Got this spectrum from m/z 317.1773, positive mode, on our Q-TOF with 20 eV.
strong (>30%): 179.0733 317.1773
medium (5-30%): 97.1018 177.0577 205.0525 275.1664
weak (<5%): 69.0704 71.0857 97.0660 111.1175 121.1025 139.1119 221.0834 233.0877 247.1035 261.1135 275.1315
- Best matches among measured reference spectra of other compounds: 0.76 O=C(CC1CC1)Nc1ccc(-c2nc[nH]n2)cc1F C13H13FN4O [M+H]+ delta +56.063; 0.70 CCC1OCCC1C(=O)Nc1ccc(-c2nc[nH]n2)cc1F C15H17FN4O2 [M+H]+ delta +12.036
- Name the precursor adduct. [M+H-H2O]+
- Molecular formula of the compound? C17H23FN4O2
- Main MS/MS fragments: 275.1664 C15H20FN4+, 205.0525 C9H6FN4O+, 179.0733 C8H8FN4+, 177.0577 C8H6FN4+, 97.1018 C7H13+
- Unsaturation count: 8
- What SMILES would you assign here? n1[nH]cnc1-c1ccc(NC(=O)CC(O)(CCC)CCC)c(F)c1
